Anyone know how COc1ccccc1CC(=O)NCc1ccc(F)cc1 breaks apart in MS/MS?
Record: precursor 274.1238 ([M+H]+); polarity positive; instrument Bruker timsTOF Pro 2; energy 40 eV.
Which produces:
+++ (30-100%)	109.0451 [C7H6F+]
++ (5-30%)	91.0549,121.0653 [C8H9O+],83.0297
